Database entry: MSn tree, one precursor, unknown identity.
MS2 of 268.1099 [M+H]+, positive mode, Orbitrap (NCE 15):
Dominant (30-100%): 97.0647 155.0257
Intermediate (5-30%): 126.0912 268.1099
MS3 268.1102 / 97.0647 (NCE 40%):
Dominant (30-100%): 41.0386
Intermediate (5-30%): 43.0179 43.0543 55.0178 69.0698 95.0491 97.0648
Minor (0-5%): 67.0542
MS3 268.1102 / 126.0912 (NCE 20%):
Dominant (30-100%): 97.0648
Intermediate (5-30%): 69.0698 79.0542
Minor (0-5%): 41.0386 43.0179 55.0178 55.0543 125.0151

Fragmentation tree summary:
C14H19ClNO2+, minus C8H10ClNO gives C6H9O+
C14H19ClNO2+, minus C7H7ClO gives C7H12NO+
1. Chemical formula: C14H18ClNO2
2. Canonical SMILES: COc1ccc(CNC(=O)C2CC2(C)C)cc1Cl
3. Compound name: (1S)-N-[(3-chloro-4-methoxyphenyl)methyl]-2,2-dimethylcyclopropane-1-carboxamide
